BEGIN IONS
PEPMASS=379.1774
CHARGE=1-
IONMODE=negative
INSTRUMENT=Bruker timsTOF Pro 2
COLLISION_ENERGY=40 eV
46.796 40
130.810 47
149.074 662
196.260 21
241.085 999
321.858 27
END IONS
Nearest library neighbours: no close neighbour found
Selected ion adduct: [M-H]-
Monoisotopic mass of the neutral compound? 380.1848
Formulas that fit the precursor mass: C21H24N4O3 (-0.4 ppm), C13H28F4N4O2S (-5.9 ppm), C18H34ClO4P (-9.6 ppm); 69 CHNOPSFCl formulas within 10 ppm
Proposed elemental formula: C21H24N4O3
Formula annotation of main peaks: 149.074 C8H9N2O-
How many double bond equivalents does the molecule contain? 12
Compound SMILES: COc1ccc(Cn2ncc(C)c2NC(=O)c2cccn2C2CC2)cc1OC
